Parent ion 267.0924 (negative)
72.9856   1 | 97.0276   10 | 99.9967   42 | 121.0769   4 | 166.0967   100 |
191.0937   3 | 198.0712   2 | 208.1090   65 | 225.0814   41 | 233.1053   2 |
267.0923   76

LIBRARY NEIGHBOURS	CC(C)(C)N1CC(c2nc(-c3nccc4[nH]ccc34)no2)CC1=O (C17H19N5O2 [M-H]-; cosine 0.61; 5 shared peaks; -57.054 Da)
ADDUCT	[M-H]-
FORMULA	C11H16N4O2S
NEUTRAL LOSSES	C2H2O (ketene) to 225.0814
SMILES	CC(=O)NC(C(=O)Nc1nncs1)C1CCCC1
INSTRUMENT	Bruker timsTOF Pro 2
COLLISION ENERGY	stepped 20/40/60 eV
CCS	172.6
